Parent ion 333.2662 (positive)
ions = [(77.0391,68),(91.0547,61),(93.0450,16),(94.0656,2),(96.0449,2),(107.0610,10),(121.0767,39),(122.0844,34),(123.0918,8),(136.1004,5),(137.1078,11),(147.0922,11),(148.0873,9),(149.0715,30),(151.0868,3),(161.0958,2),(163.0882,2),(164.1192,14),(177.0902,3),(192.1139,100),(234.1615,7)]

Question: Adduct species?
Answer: [M+H]+
Question: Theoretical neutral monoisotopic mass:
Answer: 332.2576
Question: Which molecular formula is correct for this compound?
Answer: C19H32N4O
Question: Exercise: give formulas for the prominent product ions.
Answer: 192.1139 C10H14N3O+; 122.0844 C7H10N2+; 121.0767 C7H9N2+
Question: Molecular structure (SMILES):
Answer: CCCN(CCN1CCCCCC1)C(=O)c1cc(CC)nnc1C
Question: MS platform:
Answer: Bruker timsTOF Pro 2
Question: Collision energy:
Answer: 60 eV
Question: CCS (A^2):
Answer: 188.1
